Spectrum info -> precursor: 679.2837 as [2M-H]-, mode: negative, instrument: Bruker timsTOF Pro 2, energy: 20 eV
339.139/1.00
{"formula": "C16H24N2O4S", "precursor_ion": "C32H47N4O8S2-", "fragments": "339.139 C16H23N2O4S-"}
